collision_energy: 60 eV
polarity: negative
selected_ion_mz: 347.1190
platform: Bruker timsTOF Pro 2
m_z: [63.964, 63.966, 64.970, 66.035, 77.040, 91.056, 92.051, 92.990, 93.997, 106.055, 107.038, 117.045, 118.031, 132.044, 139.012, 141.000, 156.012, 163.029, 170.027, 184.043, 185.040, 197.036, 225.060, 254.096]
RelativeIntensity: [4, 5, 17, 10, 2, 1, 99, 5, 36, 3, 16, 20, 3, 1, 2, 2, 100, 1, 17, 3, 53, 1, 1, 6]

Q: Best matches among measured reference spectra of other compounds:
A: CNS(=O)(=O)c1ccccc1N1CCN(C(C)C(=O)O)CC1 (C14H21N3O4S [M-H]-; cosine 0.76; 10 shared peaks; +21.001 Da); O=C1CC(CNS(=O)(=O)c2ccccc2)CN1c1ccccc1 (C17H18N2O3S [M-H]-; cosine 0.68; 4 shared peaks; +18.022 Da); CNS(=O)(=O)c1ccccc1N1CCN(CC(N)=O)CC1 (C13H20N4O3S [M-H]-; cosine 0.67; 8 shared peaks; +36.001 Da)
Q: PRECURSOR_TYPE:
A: [M-H]-
Q: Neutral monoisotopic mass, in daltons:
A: 348.1256
Q: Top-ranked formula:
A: C16H20N4O3S
Q: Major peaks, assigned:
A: 170.027 C7H8NO2S-; 156.012 C6H6NO2S-; 117.045 C7H5N2-; 93.997 CH4NO2S-; 92.051 C6H6N-
Q: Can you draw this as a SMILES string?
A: CNS(=O)(=O)c1ccccc1N1CCN(C(=O)c2ccc[nH]2)CC1
